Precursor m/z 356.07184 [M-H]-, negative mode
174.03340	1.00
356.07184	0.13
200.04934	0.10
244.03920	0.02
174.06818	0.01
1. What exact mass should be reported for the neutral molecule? 357.0795
2. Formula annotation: C14H16FN3O5S
3. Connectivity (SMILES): Cc1cnn(C)c1S(=O)(=O)NCC(Oc1ccc(F)cc1)C(=O)O
4. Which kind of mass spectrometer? Orbitrap ID-X
5. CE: NCE 20%
